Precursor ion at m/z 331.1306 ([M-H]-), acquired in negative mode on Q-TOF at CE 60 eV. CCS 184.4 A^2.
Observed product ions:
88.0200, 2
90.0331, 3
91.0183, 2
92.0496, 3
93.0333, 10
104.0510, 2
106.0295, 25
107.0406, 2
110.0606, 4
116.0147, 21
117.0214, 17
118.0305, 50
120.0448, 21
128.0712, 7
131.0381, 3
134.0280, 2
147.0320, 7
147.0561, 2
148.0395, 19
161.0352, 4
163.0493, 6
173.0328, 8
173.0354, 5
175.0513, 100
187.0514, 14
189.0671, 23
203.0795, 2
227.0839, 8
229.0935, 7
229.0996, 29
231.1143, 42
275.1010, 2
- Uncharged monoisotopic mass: 332.1372
- Ion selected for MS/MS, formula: C17H19N2O5-
- What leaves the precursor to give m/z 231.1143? C4H4O3
- MolecularFormula: C17H20N2O5
- Functional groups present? ester; amide; lactam; benzene ring; piperidine
- In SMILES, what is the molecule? c12cc(C(=O)N3CCCC(C(=O)OCC)C3)ccc1NC(=O)CO2
- Name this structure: ethyl 1-(3-oxo-3,4-dihydro-2H-1,4-benzoxazine-7-carbonyl)piperidine-3-carboxylate
